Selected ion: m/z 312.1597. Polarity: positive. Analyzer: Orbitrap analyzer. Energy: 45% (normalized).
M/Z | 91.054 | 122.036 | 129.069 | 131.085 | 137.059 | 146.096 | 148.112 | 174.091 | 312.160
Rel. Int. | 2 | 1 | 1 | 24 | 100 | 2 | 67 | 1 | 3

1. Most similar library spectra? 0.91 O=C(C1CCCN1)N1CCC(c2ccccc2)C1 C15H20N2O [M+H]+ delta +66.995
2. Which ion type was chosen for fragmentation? [M+H]+
3. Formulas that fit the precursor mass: C19H21NO3 (+0.9 ppm), C12H21N7OS (-1.3 ppm), C14H24F3NOS (-2.1 ppm), C9H22FN7O2S (-5.0 ppm); 14 CHNOPSFCl formulas within 5 ppm
4. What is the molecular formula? C19H21NO3
5. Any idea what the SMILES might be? COc1cc(CC(=O)N2CCC(c3ccccc3)C2)ccc1O
6. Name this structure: 2-(4-hydroxy-3-methoxyphenyl)-1-(3-phenylpyrrolidin-1-yl)ethanone
